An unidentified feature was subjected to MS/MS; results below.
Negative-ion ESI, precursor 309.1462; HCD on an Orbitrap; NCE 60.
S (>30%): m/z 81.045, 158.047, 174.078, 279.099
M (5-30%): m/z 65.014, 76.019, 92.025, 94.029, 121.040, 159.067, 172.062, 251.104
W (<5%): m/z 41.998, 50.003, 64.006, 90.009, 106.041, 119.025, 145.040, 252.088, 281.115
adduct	[M-H]-
precursor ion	C16H17N6O-
formula	C16H18N6O
groups	pyridine, imidazole, pyrimidine
smiles	CCOc1ccc(CNc2cc(-n3ccnc3C)ncn2)cn1
